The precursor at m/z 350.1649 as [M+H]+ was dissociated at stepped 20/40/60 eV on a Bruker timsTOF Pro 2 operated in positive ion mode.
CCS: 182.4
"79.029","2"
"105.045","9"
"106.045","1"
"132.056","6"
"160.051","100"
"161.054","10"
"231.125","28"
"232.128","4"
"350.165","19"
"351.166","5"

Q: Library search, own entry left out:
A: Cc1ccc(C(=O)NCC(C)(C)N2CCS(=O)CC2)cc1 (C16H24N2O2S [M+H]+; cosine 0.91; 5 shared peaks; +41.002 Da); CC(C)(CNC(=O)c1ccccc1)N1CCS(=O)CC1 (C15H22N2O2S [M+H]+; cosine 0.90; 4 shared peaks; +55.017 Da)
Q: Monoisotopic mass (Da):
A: 349.1572
Q: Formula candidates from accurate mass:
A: C16H23N5O2S (+1.1 ppm), C16H20FN5O3 (+7.5 ppm), C10H23ClF3N7O (-8.2 ppm), C11H21F2N9S (-9.3 ppm); 53 CHNOPSFCl formulas within 10 ppm
Q: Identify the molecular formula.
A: C16H23N5O2S
Q: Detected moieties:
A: amide; tertiary amine; pyrazole; pyrimidine
Q: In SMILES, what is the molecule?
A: Cc1nn2cccnc2c1C(=O)NCC(C)(C)N1CCS(=O)CC1
